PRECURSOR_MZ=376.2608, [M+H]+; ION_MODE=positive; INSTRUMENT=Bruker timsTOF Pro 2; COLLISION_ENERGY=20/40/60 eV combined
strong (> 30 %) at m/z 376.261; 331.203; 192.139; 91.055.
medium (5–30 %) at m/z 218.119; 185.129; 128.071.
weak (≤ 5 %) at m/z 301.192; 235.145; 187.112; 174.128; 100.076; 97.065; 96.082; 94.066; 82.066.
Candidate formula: C21H33N3O3. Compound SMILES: CN(C)C1(CNC(=O)N2CCC(COCc3ccccc3)C2)CCOCC1.
